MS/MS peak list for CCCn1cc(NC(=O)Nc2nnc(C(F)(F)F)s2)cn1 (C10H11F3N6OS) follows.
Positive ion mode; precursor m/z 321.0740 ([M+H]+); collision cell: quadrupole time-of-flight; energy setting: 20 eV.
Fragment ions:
MAJOR (above 30% of base peak): m/z 152.082 [C7H10N3O+], 126.103 [C6H12N3+]
MODERATE (5-30%): m/z 321.075 [C10H12F3N6OS+], 110.035 [C4H4N3O+]
MINOR (below 5%): m/z 170.000 [C3H3F3N3S+]
CCS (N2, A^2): 173.5
